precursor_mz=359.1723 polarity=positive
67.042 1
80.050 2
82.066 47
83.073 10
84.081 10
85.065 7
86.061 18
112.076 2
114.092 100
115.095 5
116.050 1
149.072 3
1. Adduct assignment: [M+H]+
2. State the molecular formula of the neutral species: C18H22N4O4
3. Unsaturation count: 10
4. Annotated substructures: amide; methoxy; tertiary amine; pyridine; pyrrolidine
5. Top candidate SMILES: COC1CCN(Cc2nc(C(=O)N3CCc4ccnc(O)c4C3)co2)C1
6. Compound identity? 7-{2-[(3-methoxypyrrolidin-1-yl)methyl]-1,3-oxazole-4-carbonyl}-5,6,7,8-tetrahydro-2,7-naphthyridin-1-ol
7. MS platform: Bruker timsTOF Pro 2
8. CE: 60 eV
9. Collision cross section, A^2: 180.5
